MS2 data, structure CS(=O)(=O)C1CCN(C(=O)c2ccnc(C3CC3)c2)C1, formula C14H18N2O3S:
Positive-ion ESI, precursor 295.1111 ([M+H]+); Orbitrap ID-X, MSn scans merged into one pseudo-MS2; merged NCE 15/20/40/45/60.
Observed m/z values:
91.0541 (2), 118.0649 (3), 119.0727 (57), 120.0805 (6), 151.0625 (7), 160.1119 (3), 175.0864 (44), 187.0864 (8), 197.1071 (2), 215.1179 (21), 295.1108 (100)
